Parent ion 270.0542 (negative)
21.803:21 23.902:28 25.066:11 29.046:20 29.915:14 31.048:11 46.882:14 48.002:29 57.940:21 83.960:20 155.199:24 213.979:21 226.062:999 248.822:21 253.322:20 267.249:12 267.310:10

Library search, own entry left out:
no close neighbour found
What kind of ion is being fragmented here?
[M-H]-
State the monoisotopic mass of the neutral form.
271.0611
Which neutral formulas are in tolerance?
C11H14FN3S2 (+0.6 ppm), C12H14ClNO4 (+1.3 ppm), C10H10FN3O5 (+3.8 ppm), C10H11ClFN5O (-7.9 ppm), C11H9N7S (-9.4 ppm); 30 CHNOPSFCl formulas within 10 ppm
Formula:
C12H14ClNO4
Fragment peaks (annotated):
226.062 C11H13ClNO2-
What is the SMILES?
COC(C)(C)C(=O)Nc1ccc(Cl)c(C(=O)O)c1
Instrument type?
Bruker timsTOF Pro 2
Which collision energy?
20 eV
CCS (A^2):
170.1
